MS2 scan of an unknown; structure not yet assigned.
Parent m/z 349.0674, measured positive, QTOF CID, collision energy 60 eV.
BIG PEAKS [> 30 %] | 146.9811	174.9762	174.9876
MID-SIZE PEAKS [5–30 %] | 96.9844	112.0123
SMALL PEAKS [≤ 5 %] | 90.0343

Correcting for [M+H]+, the parent compound comes out at 349.0674 - 1.0073 = 348.0601 Da.
Accurate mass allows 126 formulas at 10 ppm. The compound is C16H11ClF2N4O (+3.4 ppm, 12 rings plus double bonds).
Fragments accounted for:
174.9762 C7H2ClF2O+, loss of C9H10N4
146.9811 C6H2ClF2+, loss of C10H10N4O
112.0123 C6H2F2+, loss of C10H10ClN4O
90.0343 C6H4N+, loss of C10H8ClF2N3O
Pieces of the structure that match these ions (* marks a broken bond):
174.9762 *C(=O)c1cc(F)c(F)cc1Cl
146.9811 *c1cc(F)c(F)cc1Cl
112.0123 *c1cc(F)c(F)cc1*
90.0343 *Nc1ccccc1*
Structure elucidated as Fc1cc(Cl)c(C(=O)Nc2ccccc2-c2nc(C)n[nH]2)cc1F; its formula is C16H11ClF2N4O.
